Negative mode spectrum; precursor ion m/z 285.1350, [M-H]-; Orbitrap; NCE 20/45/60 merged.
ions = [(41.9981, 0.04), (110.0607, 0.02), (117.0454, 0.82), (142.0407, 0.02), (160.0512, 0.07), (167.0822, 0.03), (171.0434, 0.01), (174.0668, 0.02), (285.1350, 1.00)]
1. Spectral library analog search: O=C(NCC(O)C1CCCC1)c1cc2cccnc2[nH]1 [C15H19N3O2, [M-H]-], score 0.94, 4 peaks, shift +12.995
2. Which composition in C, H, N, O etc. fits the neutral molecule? C15H18N4O2
3. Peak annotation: 160.0512 C8H6N3O-, 117.0454 C7H5N2-, 41.9981 CNO-
4. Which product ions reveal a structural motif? 41.9981 = cyanate
5. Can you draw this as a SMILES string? CNC(=O)C1CCCC1NC(=O)c1ccc2[nH]ccc2n1
